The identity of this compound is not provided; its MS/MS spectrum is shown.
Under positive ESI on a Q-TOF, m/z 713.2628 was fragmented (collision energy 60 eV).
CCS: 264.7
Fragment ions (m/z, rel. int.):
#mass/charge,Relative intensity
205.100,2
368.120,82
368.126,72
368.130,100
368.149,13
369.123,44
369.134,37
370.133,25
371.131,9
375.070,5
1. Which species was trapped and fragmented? [2M+Na]+
2. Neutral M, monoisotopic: 345.1365
3. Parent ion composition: C44H38N2NaO6+
4. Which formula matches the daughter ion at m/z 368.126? C22H19NNaO3+
5. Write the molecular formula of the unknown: C22H19NO3
6. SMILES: O=C(Nc1ccccc1Cc1ccccc1)c1ccc2c(c1)OCCO2
